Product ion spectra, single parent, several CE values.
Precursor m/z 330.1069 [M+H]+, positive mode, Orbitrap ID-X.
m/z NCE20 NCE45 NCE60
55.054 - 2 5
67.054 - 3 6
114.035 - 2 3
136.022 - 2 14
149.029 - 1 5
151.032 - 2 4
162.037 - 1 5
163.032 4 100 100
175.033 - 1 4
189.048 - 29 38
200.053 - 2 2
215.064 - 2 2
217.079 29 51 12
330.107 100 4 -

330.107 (C17H17FN3OS+) rules the low-energy spectrum, and 163.032 (C8H7N2S+) rules the high-energy one.
fragments	217.079 C12H13N2S+, 189.048 C10H9N2S+, 163.032 C8H7N2S+, 136.022 C7H6NS+
formula	C17H16FN3OS
smiles	Fc1ccc(OCC2CCN(c3nc4ccccc4s3)C2)nc1
